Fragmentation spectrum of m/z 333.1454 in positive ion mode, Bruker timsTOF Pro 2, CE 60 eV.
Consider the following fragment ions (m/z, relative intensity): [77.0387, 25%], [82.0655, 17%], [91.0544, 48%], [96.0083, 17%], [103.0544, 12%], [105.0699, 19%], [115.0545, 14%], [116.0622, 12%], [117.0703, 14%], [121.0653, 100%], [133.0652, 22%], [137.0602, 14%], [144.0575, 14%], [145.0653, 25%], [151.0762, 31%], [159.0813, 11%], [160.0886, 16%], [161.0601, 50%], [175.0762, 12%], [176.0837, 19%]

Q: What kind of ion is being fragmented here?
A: [M+H]+
Q: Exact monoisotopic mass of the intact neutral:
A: 332.1372
Q: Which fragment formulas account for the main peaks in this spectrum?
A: 161.0601 C10H9O2+, 121.0653 C8H9O+, 91.0544 C7H7+
Q: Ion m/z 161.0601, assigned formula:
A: C10H9O2+
Q: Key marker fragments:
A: 91.0544 = benzyl/tropylium; 77.0387 = phenyl
Q: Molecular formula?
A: C17H20N2O5
Q: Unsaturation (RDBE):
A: 9
Q: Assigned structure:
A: COc1cc(OC)ccc1C1CCCN1Cc1nc(C(=O)O)co1
Q: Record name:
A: 2-{[2-(2,4-dimethoxyphenyl)pyrrolidin-1-yl]methyl}-1,3-oxazole-4-carboxylic acid
